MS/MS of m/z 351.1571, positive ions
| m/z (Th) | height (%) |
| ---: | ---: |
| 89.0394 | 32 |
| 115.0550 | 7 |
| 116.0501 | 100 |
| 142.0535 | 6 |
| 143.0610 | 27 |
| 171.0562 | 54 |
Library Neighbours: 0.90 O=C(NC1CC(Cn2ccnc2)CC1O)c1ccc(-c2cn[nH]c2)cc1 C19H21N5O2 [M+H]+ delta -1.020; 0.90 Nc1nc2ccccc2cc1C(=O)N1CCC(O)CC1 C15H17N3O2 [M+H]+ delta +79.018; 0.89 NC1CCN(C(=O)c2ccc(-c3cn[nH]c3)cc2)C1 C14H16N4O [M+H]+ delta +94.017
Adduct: [M+H]+
Candidate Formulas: C13H21F3N6S (-0.6 ppm), C18H18N6O2 (+2.0 ppm), C15H22ClF3N4 (+3.8 ppm), C10H25F2N4O5P (-9.3 ppm); 73 CHNOPSFCl formulas within 10 ppm
Formula: C18H18N6O2
Precursor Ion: C18H19N6O2+
Smiles: Cn1cc(N2CCN(C(=O)c3ccc(-c4cn[nH]c4)cc3)CC2=O)cn1
Instrument: Bruker timsTOF Pro 2
Collision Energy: 60 eV
Ccs: 198.5
